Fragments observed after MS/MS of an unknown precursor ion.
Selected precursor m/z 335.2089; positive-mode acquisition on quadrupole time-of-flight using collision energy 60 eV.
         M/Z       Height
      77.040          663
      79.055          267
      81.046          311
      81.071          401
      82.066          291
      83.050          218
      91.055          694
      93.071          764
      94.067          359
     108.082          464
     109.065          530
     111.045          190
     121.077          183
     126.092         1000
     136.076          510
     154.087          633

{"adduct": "[M+H]+", "neutral_mass": "334.2005", "formula": "C17H26N4O3", "rdbe": "7", "smiles": "O=C(NCC1CCCOC1c1cn[nH]c1)N1CCC2CCC(O)C21"}
